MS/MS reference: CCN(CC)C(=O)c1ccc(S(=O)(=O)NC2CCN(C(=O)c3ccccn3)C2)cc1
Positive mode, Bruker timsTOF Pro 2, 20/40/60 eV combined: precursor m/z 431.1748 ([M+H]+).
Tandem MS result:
78.034(48) (C5H4N+)
105.034(4) (C7H5O+)
106.029(24) (C6H4NO+)
120.045(4) (C7H6NO+)
135.056(4) (C7H7N2O+)
146.072(4) (C8H8N3+)
148.113(4) (C10H14N+)
175.087(16) (C10H11N2O+)
176.099(5)
294.124(37)
358.085(6) (C17H16N3O4S+)
431.176(100) (C21H27N4O4S+)
Ion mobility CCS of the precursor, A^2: 195.5
